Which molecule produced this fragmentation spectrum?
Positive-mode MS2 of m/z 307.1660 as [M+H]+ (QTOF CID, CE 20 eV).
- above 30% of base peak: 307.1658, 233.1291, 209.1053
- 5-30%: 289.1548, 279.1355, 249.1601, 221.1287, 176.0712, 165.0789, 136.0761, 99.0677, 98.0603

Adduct [M+H]+ -> M = 307.1660 - 1.0073 = 306.1587 Da
At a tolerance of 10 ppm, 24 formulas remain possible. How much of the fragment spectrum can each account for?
C9H22N8O2S +0.3 ppm, 100%
C16H22N2O4 +2.5 ppm, 100%
C10H23N6O3P +5.9 ppm, 95%
C9H19FN8O3 +7.5 ppm, 98%
Coverage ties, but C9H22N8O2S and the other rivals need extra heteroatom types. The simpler C16H22N2O4 is right (+2.5 ppm; RDBE 7).
Fragment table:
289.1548 C16H21N2O3+, loss of water (H2O)
249.1601 C14H21N2O2+, loss of C2H2O2
233.1291 C13H17N2O2+, loss of C3H6O2 (methyl acetate or propionic acid)
221.1287 C12H17N2O2+, loss of C4H6O2
176.0712 C10H10NO2+, loss of C6H13NO2
165.0789 C9H11NO2+, loss of C7H12NO2
136.0761 C8H10NO+, loss of C8H13NO3
99.0677 C5H9NO+, loss of C11H14NO3
98.0603 C5H8NO+, loss of C11H15NO3
Answer: C16H22N2O4, CCOCC(=O)Nc1ccc(OC2CCN(C)C2=O)cc1C
